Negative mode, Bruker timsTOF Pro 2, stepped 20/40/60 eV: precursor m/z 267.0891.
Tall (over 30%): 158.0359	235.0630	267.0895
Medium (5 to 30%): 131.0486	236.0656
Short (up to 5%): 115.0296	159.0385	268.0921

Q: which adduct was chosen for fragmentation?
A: [M-H]-
Q: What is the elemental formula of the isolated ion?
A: C14H11N4O2-
Q: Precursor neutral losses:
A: CH4O (methanol) to 235.0630
Q: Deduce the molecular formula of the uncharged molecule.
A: C14H12N4O2
Q: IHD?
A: 11
Q: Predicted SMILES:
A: COc1ncccc1C(=O)Nc1cccc2[nH]cnc12
